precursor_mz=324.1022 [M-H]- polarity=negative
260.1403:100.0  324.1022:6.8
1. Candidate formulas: C14H19N3O4S (-0.5 ppm), C9H17ClF5N5 (+0.7 ppm), C22H15NO2 (-2.5 ppm), C13H17FN5O2P (-2.8 ppm); 27 CHNOPSFCl formulas within 5 ppm
2. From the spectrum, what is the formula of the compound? C14H19N3O4S
3. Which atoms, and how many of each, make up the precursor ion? C14H18N3O4S-
4. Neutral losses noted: O2S (sulfur dioxide) to 260.1403
5. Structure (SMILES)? CN1c2ccc(NC(=O)C3CCOCC3)cc2N(C)S1(=O)=O
6. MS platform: Orbitrap ID-X
7. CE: NCE 15
